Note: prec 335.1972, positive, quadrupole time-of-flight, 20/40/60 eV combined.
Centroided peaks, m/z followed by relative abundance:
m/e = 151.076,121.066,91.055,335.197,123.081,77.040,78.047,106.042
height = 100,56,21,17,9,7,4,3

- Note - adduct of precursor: [M+H]+
- Which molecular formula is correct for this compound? C18H26N2O4
- Write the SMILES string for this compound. CN1CCOC(C(=O)N(Cc2cc(OC)ccc2OC)C2CC2)C1
